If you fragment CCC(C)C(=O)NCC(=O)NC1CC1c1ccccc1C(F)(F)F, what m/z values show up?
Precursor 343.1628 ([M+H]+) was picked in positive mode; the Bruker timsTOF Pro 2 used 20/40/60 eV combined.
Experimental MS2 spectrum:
85.066 11 [C5H9O+]
86.097 17 [C5H12N+]
114.092 24 [C6H12NO+]
115.055 7
116.063 6
133.045 6
142.087 71 [C7H12NO2+]
145.045 7
153.052 6
159.042 2 [C8H6F3+]
162.072 47
164.044 5
165.052 49
182.078 23
185.058 66 [C10H8F3+]
202.085 100 [C12H12NO2+]
239.099 4 [C12H13F2N2O+]
259.106 28 [C12H14F3N2O+]
325.152 5 [C17H20F3N2O+]
343.162 3 [C17H22F3N2O2+]
